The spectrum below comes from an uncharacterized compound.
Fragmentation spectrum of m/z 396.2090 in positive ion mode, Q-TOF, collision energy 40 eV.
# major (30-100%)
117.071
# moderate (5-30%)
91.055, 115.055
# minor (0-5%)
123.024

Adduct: [M+H]+
Formula: C23H26FN3O2
Smiles: c1cc(C(=O)NCCC(=O)N2CCN(CC=Cc3ccccc3)CC2)ccc1F
